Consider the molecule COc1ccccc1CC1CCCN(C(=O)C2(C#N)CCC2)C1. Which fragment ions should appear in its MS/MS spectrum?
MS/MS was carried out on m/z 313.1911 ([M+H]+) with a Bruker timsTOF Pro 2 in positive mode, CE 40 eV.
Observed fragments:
79.0548 ... 2
80.0501 ... 10
81.0703 ... 5
91.0546 ... 94
93.0705 ... 15
105.0703 ... 3
108.0449 ... 3
121.0653 ... 100
132.0574 ... 2
135.0817 ... 9
137.0717 ... 3
147.0813 ... 25
161.0970 ... 5
177.1031 ... 3
189.1282 ... 3
232.1334 ... 2
Collision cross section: 172.5
